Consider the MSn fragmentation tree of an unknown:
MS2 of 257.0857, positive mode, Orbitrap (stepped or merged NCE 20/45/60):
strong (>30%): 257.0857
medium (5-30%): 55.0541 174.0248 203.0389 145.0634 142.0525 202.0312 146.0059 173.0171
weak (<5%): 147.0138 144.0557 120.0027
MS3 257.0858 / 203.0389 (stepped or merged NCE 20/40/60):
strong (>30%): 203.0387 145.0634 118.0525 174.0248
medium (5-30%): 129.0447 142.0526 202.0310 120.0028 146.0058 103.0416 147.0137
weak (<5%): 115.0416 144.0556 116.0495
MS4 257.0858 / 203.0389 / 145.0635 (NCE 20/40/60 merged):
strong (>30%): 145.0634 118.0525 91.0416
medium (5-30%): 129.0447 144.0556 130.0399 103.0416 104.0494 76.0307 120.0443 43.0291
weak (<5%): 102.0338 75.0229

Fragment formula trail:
C13H13N4S+, minus C4H6 gives C9H7N4S+
{"adduct": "[M+H]+", "formula": "C13H12N4S", "smiles": "c12nc(SCC(=C)C)nnc1c1ccccc1[nH]2", "name": "Rbin-1"}
